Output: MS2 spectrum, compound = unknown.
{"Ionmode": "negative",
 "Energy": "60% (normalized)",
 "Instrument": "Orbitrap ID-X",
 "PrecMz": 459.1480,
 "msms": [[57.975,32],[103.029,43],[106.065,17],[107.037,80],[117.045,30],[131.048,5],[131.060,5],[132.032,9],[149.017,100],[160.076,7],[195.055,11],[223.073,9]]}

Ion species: [M-H]-
Elemental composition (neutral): C25H24N4O3S
Translate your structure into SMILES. COc1ccc(N2C(=O)C(CC(=O)Nc3cccc(C)c3)N(Cc3ccncc3)C2=S)cc1
